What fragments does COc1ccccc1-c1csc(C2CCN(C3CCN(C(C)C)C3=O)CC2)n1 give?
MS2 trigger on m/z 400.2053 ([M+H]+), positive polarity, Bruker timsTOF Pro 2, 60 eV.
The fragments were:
large [over 30%]: m/z 110.097 [C7H12N+] / 165.032 / 228.049 [C13H10NOS+] / 242.064 [C14H12NOS+] / 243.071 [C14H13NOS+] / 244.080 [C14H14NOS+] / 258.096 [C15H16NOS+]
